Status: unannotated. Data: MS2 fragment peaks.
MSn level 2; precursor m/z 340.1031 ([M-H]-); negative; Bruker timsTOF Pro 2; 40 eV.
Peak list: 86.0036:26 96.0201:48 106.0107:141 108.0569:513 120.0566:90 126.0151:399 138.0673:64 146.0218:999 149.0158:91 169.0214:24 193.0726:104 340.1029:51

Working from [M-H]-: M = 340.1031 + 1.0073 = 341.1104 Da.
Entry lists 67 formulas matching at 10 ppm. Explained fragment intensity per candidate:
C14H14F3N5O2 +1.2 ppm, 100%
C16H23NO3S2 -4.6 ppm, 100%
C17H13F2N5O +4.6 ppm, 100%
Both C14H14F3N5O2 and C16H23NO3S2 annotate the same product ions, yet the formula is C14H14F3N5O2 (+1.2 ppm, RDBE 9).
The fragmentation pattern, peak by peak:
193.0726 C8H9N4O2-, loss of C6H4F3N
149.0158 C7H2FN2O-, loss of C7H11F2N3O
146.0218 C6H3F3N-, loss of C8H10N4O2
138.0673 C6H8N3O-, loss of C8H5F3N2O
126.0151 C6H2F2N-, loss of C8H11FN4O2
120.0566 C6H6N3-, loss of C8H7F3N2O2
108.0569 C5H6N3-, loss of C9H7F3N2O2
96.0201 C3H2N3O-, loss of C11H11F3N2O
Matched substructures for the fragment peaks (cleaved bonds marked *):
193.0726 *C(=O)NCC1CCOC1c1ncn[nH]1
146.0218 *c1ncccc1C(F)(F)F
138.0673 *C1CCOC1c1ncn[nH]1
96.0201 *OC(*)c1ncn[nH]1
Answer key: N-{[(2S,3S)-2-(1H-1,2,4-triazol-5-yl)oxolan-3-yl]methyl}-3-(trifluoromethyl)pyridine-2-carboxamide (C14H14F3N5O2); SMILES C1(c2ncn[nH]2)OCCC1CNC(=O)c1ncccc1C(F)(F)F
